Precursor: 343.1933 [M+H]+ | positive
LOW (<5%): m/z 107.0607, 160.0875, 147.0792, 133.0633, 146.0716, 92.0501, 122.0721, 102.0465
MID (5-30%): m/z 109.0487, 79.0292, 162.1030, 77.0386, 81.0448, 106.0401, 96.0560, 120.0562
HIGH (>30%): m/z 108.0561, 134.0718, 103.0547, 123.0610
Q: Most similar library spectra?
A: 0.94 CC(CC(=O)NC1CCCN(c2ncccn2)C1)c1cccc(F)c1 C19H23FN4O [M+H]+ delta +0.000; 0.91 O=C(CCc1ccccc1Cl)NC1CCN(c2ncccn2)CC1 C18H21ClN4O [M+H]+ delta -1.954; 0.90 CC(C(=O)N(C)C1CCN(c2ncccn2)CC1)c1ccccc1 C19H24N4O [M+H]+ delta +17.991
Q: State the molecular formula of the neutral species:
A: C19H23FN4O
Q: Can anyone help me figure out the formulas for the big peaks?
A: 162.1030 C9H12N3+; 134.0718 C7H8N3+; 123.0610 C8H8F+; 108.0561 C5H6N3+; 103.0547 C8H7+; 81.0448 C4H5N2+; 79.0292 C4H3N2+; 77.0386 C6H5+
Q: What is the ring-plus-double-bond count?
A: 10
Q: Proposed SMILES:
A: CC(CC(=O)NC1CCN(c2ncccn2)CC1)c1cccc(F)c1
Q: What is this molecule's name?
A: 3-(3-fluorophenyl)-N-[1-(pyrimidin-2-yl)piperidin-4-yl]butanamide
Q: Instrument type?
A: Bruker timsTOF Pro 2
Q: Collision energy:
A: 60 eV
Q: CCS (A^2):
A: 172.0
